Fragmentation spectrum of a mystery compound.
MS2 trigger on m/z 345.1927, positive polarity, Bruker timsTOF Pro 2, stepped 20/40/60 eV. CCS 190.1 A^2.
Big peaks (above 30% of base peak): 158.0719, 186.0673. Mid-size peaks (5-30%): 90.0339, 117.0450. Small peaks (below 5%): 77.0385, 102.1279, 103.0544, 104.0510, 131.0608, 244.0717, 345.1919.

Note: [M+H]+ assumed; M = 345.1927 - 1.0073 = 344.1854 Da.
formula_candidates=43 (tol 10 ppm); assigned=C18H24N4O3; error=+1.7 ppm; rdbe=9
Assigned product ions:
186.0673 C10H8N3O+, loss of C8H17NO2
158.0719 C9H8N3+, loss of C9H17NO3
Name: [bis(propan-2-yl)carbamoyl]methyl 3-(5-methyl-1H-1,2,4-triazol-3-yl)benzoate; Formula: C18H24N4O3; SMILES: c1cc(C(=O)OCC(=O)N(C(C)C)C(C)C)cc(-c2n[nH]c(C)n2)c1
